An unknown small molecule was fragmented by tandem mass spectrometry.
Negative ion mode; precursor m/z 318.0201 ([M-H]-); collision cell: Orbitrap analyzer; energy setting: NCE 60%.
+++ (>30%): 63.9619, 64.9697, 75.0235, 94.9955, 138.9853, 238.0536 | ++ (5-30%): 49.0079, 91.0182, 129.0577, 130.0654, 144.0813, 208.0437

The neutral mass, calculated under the [M-H]- assumption, is 318.0201 + 1.0073 = 319.0274 Da.
Candidates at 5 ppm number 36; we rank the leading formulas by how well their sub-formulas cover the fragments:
C11H14NO6PS -1.8 ppm, 100%
C12H14ClNO5S -2.3 ppm, 100%
C9H16F2NO3PS2 -1.1 ppm, 88%
C11H11F2N3O2S2 +4.1 ppm, 87%
Product-ion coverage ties C12H14ClNO5S with C11H14NO6PS; formula assigned as C12H14ClNO5S (-2.3 ppm, RDBE 6).
Reading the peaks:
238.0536 C11H12NO3S-, loss of CHClO2
208.0437 C10H10NO2S-, loss of C2H3ClO3
138.9853 C6H3O2S-, loss of C6H10ClNO3
91.0182 C6H3O-, loss of C6H10ClNO4S
75.0235 C6H3-, loss of C6H10ClNO5S
64.9697 HO2S-, loss of C12H12ClNO3
63.9619 O2S-, loss of C12H13ClNO3
49.0079 C4H-, loss of C8H12ClNO5S
These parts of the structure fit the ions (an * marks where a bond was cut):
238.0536 *c1ccc(S(=O)(=O)NCC2(C)COC2)cc1*
Identified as CC1(CNS(=O)(=O)c2ccc(C(=O)O)c(Cl)c2)COC1 (molecular formula C12H14ClNO5S).
